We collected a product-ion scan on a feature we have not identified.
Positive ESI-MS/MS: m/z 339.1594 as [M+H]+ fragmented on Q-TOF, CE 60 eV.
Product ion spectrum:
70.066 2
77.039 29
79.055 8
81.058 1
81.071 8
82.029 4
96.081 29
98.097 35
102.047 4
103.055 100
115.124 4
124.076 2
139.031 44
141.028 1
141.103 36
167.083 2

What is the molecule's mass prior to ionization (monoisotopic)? 338.1510. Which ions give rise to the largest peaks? 141.103 C7H13N2O+; 139.031 C8H8Cl+; 103.055 C8H7+. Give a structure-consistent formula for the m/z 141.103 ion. C7H13N2O+. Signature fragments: 77.039 = phenyl. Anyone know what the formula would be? C16H23ClN4O2. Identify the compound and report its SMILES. CC(NC(=O)N1CCCC(CNC(N)=O)C1)c1cccc(Cl)c1.
